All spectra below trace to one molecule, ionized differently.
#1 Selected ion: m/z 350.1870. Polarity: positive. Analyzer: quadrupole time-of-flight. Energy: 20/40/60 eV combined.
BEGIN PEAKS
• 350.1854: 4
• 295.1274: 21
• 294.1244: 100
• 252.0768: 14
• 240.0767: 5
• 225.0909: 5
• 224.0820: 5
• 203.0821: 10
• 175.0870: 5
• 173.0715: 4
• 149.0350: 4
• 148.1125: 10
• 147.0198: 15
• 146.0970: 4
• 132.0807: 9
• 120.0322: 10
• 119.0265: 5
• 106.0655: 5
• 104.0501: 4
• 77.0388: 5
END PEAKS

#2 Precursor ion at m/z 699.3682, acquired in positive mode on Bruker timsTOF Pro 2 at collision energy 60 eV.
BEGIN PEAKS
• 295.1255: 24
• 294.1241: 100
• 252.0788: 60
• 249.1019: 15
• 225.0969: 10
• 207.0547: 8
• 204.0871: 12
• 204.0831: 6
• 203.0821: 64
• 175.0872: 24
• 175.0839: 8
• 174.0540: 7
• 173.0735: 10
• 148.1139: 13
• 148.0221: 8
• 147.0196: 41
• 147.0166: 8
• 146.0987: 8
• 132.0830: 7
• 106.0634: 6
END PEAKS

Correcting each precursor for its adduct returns 349.1797 from 350.1870 as [M+H]+; 349.1805 from 699.3682 as [2M+H]+.
Formula	C21H23N3O2
Fragments	from the [M+H]+ precursor, 294.1244 C17H16N3O2+; 252.0768 C14H10N3O2+; 203.0821 C11H11N2O2+; 147.0198 C7H3N2O2+; 120.0322 C6H4N2O+
Smiles	c1ccccc1N(C(=O)c1cnc2onc(C(C)(C)C)c2c1)C1CC1C
